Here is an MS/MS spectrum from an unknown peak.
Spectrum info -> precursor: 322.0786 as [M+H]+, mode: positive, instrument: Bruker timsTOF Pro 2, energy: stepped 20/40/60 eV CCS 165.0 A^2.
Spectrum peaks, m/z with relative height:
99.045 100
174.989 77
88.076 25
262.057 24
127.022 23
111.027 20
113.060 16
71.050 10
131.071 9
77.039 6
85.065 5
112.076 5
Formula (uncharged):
C12H19NO5S2
Q: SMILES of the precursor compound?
COCC(C)(CC(=O)O)NS(=O)(=O)c1sc(C)cc1C
